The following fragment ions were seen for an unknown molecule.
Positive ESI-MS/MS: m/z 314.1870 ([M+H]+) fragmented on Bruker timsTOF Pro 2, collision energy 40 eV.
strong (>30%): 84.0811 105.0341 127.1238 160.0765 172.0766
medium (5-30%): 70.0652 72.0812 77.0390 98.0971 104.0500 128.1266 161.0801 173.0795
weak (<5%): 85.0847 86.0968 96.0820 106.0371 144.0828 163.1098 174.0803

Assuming [M+H]+, what neutral mass results? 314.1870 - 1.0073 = 313.1797 Da.
My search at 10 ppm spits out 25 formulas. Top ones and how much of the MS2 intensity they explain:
C9H25FN7O2P +1.9 ppm, 79%
C18H23N3O2 +2.2 ppm, 90%
C8H21F2N9O2 +3.5 ppm, 76%
best_formula=C18H23N3O2 ppm_error=+2.2 rdbe=9
Given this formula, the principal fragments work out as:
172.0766 C11H10NO+, loss of C7H14N2O
160.0765 C10H10NO+, loss of C8H14N2O
127.1238 C7H15N2+, loss of C11H9NO2
84.0811 C5H10N+, loss of C13H14N2O2
72.0812 C4H10N+, loss of C14H14N2O2
Structural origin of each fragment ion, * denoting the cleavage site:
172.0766 *Cc1oc(-c2ccccc2)nc1C
160.0765 *c1oc(-c2ccccc2)nc1C
Structure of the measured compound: (3S)-3-ethyl-4-[(4-methyl-2-phenyl-1,3-oxazol-5-yl)methyl]-1,4-diazepan-2-one, C18H23N3O2, CCC1C(=O)NCCCN1Cc1oc(-c2ccccc2)nc1C.
